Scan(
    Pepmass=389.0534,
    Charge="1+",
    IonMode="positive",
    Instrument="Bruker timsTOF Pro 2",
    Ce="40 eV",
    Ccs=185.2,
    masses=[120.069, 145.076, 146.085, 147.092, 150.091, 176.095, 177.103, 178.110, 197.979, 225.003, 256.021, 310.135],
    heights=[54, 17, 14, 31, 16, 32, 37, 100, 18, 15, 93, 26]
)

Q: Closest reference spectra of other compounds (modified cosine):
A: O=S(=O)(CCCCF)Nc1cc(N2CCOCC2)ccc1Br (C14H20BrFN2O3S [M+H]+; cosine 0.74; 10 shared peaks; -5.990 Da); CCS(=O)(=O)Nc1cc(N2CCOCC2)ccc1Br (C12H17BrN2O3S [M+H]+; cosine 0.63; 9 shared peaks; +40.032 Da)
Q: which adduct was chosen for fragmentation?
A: [M+H]+
Q: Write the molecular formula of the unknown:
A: C15H21BrN2O3S
Q: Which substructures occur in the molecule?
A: aniline nitrogen; sulfonamide; benzene ring; morpholine; aryl bromide
Q: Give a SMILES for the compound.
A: C=CCCCS(=O)(=O)Nc1cc(N2CCOCC2)ccc1Br
Q: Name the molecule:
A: N-[2-bromo-5-(morpholin-4-yl)phenyl]pent-4-ene-1-sulfonamide
